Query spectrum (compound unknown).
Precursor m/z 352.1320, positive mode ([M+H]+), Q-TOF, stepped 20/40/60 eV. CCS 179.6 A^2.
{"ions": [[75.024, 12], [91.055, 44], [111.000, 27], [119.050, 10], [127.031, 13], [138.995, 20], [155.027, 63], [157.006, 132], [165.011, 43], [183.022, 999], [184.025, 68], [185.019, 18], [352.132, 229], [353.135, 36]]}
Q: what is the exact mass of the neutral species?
351.1237
Molecular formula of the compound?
C18H22ClNO4
What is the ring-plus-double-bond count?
8
What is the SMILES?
O=C(O)C1CC2CCCCC2N1Cc1cc(Cl)c2c(c1)OCCO2
Title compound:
1-[(8-chloro-2,3-dihydro-1,4-benzodioxin-6-yl)methyl]-octahydro-1H-indole-2-carboxylic acid
